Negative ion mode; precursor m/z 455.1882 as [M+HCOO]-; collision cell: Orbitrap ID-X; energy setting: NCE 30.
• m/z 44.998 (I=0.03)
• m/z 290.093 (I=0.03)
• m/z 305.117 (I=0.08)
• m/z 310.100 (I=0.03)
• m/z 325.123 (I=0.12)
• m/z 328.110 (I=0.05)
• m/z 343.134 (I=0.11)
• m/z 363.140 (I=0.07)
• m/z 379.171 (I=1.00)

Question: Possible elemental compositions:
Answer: C22H28F2O5 (-1.2 ppm), C18H35O6PS (+2.0 ppm), C15H25F3N6O4 (+2.6 ppm), C13H27F5N6OS (+3.1 ppm); 54 CHNOPSFCl formulas within 5 ppm
Question: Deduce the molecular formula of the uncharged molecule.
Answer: C22H28F2O5
Question: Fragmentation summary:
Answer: 379.171 C21H25F2O4-
Question: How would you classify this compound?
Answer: Hydroxysteroids
Question: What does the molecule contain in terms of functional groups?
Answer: ketone; alcohol; steroid-type tetracycle
Question: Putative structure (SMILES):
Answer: CC1CC2C3CC(F)C4=CC(=O)C=CC4(C)C3(F)C(O)CC2(C)C1(O)C(=O)CO
